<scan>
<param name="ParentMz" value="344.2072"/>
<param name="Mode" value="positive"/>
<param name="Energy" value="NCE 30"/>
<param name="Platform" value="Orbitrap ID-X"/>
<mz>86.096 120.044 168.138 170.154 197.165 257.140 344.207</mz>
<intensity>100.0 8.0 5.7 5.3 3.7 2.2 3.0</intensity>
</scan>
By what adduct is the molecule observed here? [M+H]+. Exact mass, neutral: 343.2008. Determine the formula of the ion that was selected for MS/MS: C18H26N5O2+. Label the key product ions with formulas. 197.165 C11H21N2O+, 170.154 C10H20NO+, 168.138 C10H18NO+, 120.044 C7H6NO+, 86.096 C5H12N+. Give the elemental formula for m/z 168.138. C10H18NO+. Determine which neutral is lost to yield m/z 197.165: C7H5N3O. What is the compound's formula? C18H25N5O2. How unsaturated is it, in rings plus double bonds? 9. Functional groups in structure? amide; tertiary amine; pyridine; pyrrolidine. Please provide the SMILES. CCN(CC)CC12COCC1CN(C(=O)c1nnn3ccccc13)C2.
